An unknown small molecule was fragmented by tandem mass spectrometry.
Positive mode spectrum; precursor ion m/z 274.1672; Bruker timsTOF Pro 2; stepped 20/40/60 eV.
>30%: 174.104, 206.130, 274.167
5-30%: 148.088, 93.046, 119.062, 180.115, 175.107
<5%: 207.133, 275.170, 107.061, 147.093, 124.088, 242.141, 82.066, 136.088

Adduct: [M+H]+
Formula: C14H19N5O
Smiles: COC1CC(c2ncc[nH]2)N(c2nc(C)cc(C)n2)C1
